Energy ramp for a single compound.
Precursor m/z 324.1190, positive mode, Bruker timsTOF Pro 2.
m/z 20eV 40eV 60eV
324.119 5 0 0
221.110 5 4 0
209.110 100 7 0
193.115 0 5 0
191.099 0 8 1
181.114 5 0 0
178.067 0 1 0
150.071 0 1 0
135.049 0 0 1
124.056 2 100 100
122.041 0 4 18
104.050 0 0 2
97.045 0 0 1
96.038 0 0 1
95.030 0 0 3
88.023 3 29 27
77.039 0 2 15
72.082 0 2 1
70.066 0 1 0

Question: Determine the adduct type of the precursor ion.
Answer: [M+H]+
Question: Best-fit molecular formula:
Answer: C15H18FN3O2S
Question: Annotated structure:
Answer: CN(C(=O)C1CSCN1)C1CCN(c2ccccc2F)C1=O
